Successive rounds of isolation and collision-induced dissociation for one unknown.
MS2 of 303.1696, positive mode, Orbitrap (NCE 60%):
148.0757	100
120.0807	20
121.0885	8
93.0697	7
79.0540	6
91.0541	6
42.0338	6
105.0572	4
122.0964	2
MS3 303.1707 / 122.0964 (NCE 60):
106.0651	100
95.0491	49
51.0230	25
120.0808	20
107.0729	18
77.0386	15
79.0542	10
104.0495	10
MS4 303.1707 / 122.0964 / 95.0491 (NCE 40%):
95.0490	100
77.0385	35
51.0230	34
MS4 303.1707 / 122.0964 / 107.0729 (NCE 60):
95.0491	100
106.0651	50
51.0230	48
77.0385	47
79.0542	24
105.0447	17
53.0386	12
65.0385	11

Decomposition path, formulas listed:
C17H23N2O3+, minus C9H11NO3 gives C8H12N+, minus CH3 gives C7H9N+
Q: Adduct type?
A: [M+H]+
Q: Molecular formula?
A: C17H22N2O3
Q: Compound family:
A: Organooxygen compounds / Carbonyl compounds
Q: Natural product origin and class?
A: Polyketides > Linear polyketides > Open-chain polyketides
Q: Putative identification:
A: trichostatin A
Q: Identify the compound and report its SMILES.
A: CC(C=CC(=O)NO)=CC(C)C(=O)c1ccc(N(C)C)cc1
